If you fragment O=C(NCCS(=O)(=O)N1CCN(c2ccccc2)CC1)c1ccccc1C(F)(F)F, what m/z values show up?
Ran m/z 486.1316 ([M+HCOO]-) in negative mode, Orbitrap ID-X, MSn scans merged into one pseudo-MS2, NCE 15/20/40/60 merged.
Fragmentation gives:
strong (>30%): 64.9701 225.0700
medium (5-30%): 63.9623 106.0662 120.0124 440.1255
weak (<5%): 44.9977 161.1084
